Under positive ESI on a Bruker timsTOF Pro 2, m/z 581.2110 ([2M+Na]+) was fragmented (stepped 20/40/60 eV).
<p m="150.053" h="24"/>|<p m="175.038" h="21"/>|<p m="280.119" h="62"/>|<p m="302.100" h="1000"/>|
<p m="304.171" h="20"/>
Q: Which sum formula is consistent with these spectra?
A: C14H17NO5
Q: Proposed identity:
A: 2-{4-[2-(4-hydroxyphenyl)acetyl]morpholin-3-yl}acetic acid
Q: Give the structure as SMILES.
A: O=C(O)CC1COCCN1C(=O)Cc1ccc(O)cc1
